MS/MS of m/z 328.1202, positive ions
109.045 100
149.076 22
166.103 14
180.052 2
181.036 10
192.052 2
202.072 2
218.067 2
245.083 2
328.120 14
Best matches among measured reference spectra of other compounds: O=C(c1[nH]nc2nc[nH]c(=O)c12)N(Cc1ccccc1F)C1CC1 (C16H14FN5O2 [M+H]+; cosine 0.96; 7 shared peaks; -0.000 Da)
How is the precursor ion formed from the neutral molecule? [M+H]+
Chemical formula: C16H14FN5O2
Assign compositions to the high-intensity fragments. 166.103 C10H13FN+; 149.076 C10H10F+; 109.045 C7H6F+
Key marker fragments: 109.045 = fluorobenzyl
What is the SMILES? O=C(c1[nH]nc2c(=O)[nH]cnc12)N(Cc1ccccc1F)C1CC1
Instrument: Orbitrap ID-X
Which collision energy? 20% (normalized)
